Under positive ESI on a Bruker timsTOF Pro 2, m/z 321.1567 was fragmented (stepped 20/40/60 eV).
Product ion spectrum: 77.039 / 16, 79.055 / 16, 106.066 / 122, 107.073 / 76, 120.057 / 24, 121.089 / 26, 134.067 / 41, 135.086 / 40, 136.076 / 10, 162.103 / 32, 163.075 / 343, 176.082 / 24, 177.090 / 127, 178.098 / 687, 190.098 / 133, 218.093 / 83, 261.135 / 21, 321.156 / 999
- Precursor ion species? [M+H]+
- What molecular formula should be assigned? C15H20N4O4
- Candidate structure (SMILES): COC(=O)C(C)NC(=O)COc1nn(C)c2nc(C)cc(C)c12
